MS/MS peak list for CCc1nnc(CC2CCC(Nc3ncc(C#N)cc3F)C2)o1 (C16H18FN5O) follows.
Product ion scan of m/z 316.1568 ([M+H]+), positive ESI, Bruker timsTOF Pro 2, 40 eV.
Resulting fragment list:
(67.0543,43)(C5H7+) (71.0607,40)(C3H7N2+) (79.0545,33)(C6H7+) (81.0700,57)(C6H9+) (99.0552,32)(C4H7N2O+) (113.0712,999)(C5H9N2O+) (125.0714,35)(C6H9N2O+) (137.1071,26)(C8H13N2+) (138.0464,219)(C6H5FN3+) (161.0965,27) (179.1185,580)(C10H15N2O+)
